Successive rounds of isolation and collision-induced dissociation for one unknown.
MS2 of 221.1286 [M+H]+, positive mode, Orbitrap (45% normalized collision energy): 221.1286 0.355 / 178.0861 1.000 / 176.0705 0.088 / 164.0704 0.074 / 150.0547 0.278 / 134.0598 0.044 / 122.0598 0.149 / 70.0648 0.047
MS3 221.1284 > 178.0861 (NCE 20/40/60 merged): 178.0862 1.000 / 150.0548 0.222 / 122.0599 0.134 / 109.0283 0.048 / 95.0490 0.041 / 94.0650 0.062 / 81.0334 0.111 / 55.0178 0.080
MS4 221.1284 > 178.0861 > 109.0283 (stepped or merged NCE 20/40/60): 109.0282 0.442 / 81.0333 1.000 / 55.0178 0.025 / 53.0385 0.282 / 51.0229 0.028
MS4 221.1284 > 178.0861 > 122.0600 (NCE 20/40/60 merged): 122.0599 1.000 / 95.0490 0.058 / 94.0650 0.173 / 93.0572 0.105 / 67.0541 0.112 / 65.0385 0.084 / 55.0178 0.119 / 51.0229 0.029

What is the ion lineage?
C12H17N2O2+ -(C2H5N)-> C10H12NO2+ -(C4H7N)-> C6H5O2+
C12H17N2O2+ -(C2H5N)-> C10H12NO2+ -(C3H4O)-> C7H8NO+
Question: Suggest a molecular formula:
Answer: C12H16N2O2
Question: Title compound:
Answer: Eltoprazine
Question: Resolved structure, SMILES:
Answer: c1cc2c(c(N3CCNCC3)c1)OCCO2
